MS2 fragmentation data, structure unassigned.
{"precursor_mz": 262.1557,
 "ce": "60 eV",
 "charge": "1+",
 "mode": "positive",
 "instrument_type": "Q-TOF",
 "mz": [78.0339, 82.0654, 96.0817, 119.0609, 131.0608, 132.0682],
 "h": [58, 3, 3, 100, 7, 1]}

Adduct [M+H]+ -> M = 262.1557 - 1.0073 = 261.1484 Da
We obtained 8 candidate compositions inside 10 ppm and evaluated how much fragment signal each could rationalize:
C7H19N9S 0.0 ppm, 37%
C14H19N3O2 +2.7 ppm, 100%
C12H24NO3P -3.7 ppm, 67%
C13H24ClNO2 -4.3 ppm, 67%
C7H16FN9O +8.6 ppm, 42%
Result: C14H19N3O2 explains the most MS/MS signal at +2.7 ppm, RDBE 7.
Product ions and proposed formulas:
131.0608 C8H7N2+, loss of C6H13NO2
119.0609 C7H7N2+, loss of C7H13NO2
96.0817 C6H10N+, loss of C8H10N2O2
78.0339 C5H4N+, loss of C9H16N2O2
Fragment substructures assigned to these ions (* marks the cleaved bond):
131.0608 *Cc1cnc2ccccn12
119.0609 *c1cnc2ccccn12
Assigned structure n1cc(CNCC2(O)CCOCC2)n2ccccc12; molecular formula C14H19N3O2.
